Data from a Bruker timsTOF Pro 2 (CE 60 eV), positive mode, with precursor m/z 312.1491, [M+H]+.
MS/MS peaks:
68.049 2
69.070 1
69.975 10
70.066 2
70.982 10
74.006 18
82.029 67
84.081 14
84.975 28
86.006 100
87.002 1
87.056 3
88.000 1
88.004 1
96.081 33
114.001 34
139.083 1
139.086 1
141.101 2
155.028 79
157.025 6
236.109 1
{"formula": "C13H21N5O2S", "smiles": "CNc1snc(C)c1C(=O)NC1CCN(CC(N)=O)CC1"}
